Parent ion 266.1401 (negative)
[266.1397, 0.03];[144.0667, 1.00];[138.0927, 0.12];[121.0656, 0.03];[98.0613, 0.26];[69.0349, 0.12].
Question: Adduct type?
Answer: [M-H]-
Question: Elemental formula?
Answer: C14H21NO4
Question: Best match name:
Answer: 1-[2-(cyclohex-1-en-1-yl)acetyl]-4-hydroxypiperidine-4-carboxylic acid
Question: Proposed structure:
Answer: O=C(CC1=CCCCC1)N1CCC(O)(C(=O)O)CC1
Question: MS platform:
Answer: Bruker timsTOF Pro 2
Question: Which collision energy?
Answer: 40 eV
Question: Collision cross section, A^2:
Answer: 169.0
